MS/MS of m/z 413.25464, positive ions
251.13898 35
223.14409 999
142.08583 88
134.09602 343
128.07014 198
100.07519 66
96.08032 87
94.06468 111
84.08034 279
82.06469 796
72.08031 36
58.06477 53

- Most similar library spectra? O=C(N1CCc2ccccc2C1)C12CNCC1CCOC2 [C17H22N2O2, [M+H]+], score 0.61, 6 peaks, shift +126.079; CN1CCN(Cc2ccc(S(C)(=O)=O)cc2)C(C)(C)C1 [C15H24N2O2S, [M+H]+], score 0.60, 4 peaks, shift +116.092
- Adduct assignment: [M+H]+
- MolecularFormula: C23H32N4O3
- The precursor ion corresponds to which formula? C23H33N4O3+
- Major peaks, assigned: 223.14409 C12H19N2O2+; 134.09602 C9H12N+; 128.07014 C6H10NO2+; 84.08034 C5H10N+; 82.06469 C5H8N+
- Report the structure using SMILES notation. CN1CC2(CC3CCC(C2)N3CC(=O)N2CCN(c3ccccc3)CC2)OCC1=O
- MS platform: Orbitrap ID-X
- Collision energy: 60% (normalized)
